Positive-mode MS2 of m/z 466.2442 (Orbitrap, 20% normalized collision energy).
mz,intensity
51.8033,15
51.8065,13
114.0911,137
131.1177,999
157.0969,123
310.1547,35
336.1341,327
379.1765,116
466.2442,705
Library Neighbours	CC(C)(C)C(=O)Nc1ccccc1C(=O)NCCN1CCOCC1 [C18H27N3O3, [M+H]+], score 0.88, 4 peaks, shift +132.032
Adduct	[M+H]+
Formula	C25H31N5O4
Fragments	379.1765 C21H23N4O3+; 336.1341 C19H18N3O3+; 157.0969 C7H13N2O2+; 131.1177 C6H15N2O+; 114.0911 C6H12NO+
Neutral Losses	C4H9NO (morpholine) to 379.1765
Smiles	O=C(NCCN1CCOCC1)Nc1ccc(C(=O)C=Cc2cccc(N3CCOCC3)n2)cc1
